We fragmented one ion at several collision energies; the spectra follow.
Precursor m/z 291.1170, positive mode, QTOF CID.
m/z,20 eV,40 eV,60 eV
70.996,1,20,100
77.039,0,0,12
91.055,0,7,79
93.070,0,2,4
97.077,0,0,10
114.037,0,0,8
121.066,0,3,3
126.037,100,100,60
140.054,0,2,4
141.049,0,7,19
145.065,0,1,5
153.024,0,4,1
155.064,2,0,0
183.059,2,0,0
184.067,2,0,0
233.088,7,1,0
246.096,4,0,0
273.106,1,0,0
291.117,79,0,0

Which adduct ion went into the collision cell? [M+H]+. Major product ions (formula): 141.049 C6H9N2S+, 126.037 C6H8NS+, 91.055 C7H7+, 77.039 C6H5+. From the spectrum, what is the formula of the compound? C15H18N2O2S. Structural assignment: CCc1nc(CNC(=O)COc2ccc(C)cc2)cs1.
